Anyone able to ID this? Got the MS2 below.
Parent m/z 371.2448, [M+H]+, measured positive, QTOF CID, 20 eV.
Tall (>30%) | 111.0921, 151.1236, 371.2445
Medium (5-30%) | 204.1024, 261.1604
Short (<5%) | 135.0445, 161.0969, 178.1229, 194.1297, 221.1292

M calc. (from [M+H]+): 371.2448 - 1.0073 = 370.2375 Da
Of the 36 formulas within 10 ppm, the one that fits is C21H30N4O2 (+1.7 ppm, RDBE 9).
Major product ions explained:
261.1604 C15H21N2O2+, loss of C6H10N2
204.1024 C12H14NO2+, loss of C9H17N3
194.1297 C10H16N3O+, loss of C11H15NO
151.1236 C9H15N2+, loss of C12H16N2O2
111.0921 C6H11N2+, loss of C15H20N2O2
Here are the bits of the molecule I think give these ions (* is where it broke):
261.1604 *C(CC)NC(=O)N1CCC(c2ccc(OC)cc2)C1
204.1024 *C(=O)N1CCC(c2ccc(OC)cc2)C1
194.1297 *C(=O)NC(CC)c1c(C)nn(C)c1C
151.1236 *C(CC)c1c(C)nn(C)c1C
Result: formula C21H30N4O2, SMILES CCC(NC(=O)N1CCC(c2ccc(OC)cc2)C1)c1c(C)nn(C)c1C
